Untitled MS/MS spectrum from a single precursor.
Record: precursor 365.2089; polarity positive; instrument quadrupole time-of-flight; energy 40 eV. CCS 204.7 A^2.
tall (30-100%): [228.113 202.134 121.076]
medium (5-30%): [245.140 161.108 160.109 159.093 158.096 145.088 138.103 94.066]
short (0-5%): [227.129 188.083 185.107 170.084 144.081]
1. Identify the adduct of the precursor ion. [M+H]+
2. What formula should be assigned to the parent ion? C20H25N6O+
3. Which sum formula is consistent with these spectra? C20H24N6O
4. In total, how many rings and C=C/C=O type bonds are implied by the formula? 12
5. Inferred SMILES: Cc1cc(C)cc(-n2nc(NC(=O)NC3CCc4[nH]ncc4C3)cc2C)c1
